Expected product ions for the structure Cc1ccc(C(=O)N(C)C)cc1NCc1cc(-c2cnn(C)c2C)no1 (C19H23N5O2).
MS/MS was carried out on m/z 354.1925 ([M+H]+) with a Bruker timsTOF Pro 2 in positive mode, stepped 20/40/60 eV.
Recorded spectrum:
#m/z (Th)	Relative (%)	annotation
118.065	5	C8H8N+
120.081	9	C8H10N+
121.077	4
122.072	4	C6H8N3+
132.081	4	C9H10N+
134.071	7	C7H8N3+
144.081	16	C10H10N+
148.081	11
162.067	4	C8H8N3O+
177.090	4
191.118	14	C11H15N2O+
198.103	4	C12H12N3+
281.140	7	C16H17N4O+
309.135	100	C17H17N4O2+
354.193	11	C19H24N5O2+
Ion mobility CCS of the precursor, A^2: 184.9
